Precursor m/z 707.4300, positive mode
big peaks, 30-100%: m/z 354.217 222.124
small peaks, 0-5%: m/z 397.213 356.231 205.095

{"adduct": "[2M+H]+", "formula": "C21H27N3O2", "fragments": "354.217 C21H28N3O2+, 222.124 C11H16N3O2+", "smiles": "CC(=O)Nc1cccc(C(C)NC(=O)NC(C)c2cc(C)ccc2C)c1", "instrument": "Bruker timsTOF Pro 2", "collision_energy": "20 eV", "ccs": "263.3"}
